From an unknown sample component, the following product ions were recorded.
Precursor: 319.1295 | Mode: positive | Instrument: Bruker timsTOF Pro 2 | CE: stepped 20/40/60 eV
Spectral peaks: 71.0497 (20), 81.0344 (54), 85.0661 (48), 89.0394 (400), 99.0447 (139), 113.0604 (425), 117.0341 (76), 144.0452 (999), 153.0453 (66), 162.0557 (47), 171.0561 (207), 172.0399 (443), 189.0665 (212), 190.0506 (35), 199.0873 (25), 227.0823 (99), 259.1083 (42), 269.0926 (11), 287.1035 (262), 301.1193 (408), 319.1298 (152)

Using [M+H]+, the arithmetic 319.1295 - 1.0073 gives 318.1222 Da for M.
Considering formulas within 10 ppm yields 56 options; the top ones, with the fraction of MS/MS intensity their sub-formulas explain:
C8H20ClFN6O4 +1.1 ppm, 68%
C16H18N2O5 +2.0 ppm, 99%
C9H16ClFN10 -3.1 ppm, 63%
C14H15FN6O2 -5.7 ppm, 81%
C9H15FN8O4 +6.9 ppm, 74%
Top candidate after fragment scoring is C16H18N2O5 at +2.0 ppm with RDBE 9.
Top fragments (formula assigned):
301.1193 C16H17N2O4+, loss of water (H2O)
287.1035 C15H15N2O4+, loss of methanol (CH4O)
189.0665 C10H9N2O2+, loss of C6H10O3
172.0399 C10H6NO2+, loss of C6H13NO3
171.0561 C10H7N2O+, loss of C6H12O4
144.0452 C9H6NO+, loss of C7H13NO4
113.0604 C6H9O2+, loss of C10H10N2O3
Correct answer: COCC(C)(CC(=O)O)NC(=O)c1cc2ccccc2c(=O)[nH]1 with formula C16H18N2O5
